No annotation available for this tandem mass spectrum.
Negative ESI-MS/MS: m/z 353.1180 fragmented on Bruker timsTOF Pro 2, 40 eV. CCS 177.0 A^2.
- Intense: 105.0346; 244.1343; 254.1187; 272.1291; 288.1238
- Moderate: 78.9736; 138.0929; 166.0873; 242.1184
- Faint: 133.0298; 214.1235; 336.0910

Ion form [M-H]-; neutral M computed as 353.1180 + 1.0073 = 354.1253.
Mass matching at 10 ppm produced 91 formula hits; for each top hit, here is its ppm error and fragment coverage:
C16H22N2O5S +0.9 ppm, 97%
C15H20FN4O3P -1.2 ppm, 82%
C17H24ClN2O2P -3.2 ppm, 81%
C10H23N6O4PS +3.9 ppm, 79%
C16H22N2O5S accounts for the largest share of fragment intensity and is selected (+0.9 ppm, RDBE 7).
Assign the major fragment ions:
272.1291 C16H18NO3-, loss of H3NO2S
254.1187 C16H16NO2-, loss of H5NO3S
244.1343 C15H18NO2-, loss of CH3NO3S
242.1184 C15H16NO2-, loss of CH5NO3S
214.1235 C14H16NO-, loss of C2H5NO4S
166.0873 C9H12NO2-, loss of C7H9NO3S
138.0929 C8H12NO-, loss of C8H9NO4S
105.0346 C7H5O-, loss of C9H16N2O4S
78.9736 HNO2S-, loss of C16H20NO3
The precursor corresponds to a C16H22N2O5S species with structure NS(=O)(=O)Cc1cccc(C(=O)N2CCCCC2CCC(=O)O)c1.
Why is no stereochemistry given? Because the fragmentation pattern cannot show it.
